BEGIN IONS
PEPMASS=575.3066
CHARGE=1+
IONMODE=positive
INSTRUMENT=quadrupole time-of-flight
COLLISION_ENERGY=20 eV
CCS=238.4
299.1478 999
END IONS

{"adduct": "[2M+Na]+", "formula": "C14H20N4O2", "fragments": "299.1478 C14H20N4NaO2+", "rdbe": "7"}
